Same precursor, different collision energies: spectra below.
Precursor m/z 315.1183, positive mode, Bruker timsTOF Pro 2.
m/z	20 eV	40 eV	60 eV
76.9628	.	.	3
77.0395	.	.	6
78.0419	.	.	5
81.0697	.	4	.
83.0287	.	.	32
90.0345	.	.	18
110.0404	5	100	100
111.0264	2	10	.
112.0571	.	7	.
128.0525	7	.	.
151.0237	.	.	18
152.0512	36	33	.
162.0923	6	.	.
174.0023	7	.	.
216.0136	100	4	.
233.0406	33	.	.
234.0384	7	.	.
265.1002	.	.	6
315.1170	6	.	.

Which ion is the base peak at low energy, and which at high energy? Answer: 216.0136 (C8H7FNO3S+) and 110.0404 (C6H5FN+), respectively.
- What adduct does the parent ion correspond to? [M+H]+
- Top-ranked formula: C14H19FN2O3S
- Connectivity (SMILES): CC(=O)Nc1cc(S(=O)(=O)NC2CCCC2C)ccc1F
- Title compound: N-{2-fluoro-5-[(2-methylcyclopentyl)sulfamoyl]phenyl}acetamide
